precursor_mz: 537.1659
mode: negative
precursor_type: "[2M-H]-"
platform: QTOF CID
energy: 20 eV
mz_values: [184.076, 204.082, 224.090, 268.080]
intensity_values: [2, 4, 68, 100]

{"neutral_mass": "269.0863", "formula": "C13H13F2NO3", "rdbe": "7", "smiles": "CC1(C(=O)Nc2cccc(CC(=O)O)c2)CC1(F)F"}
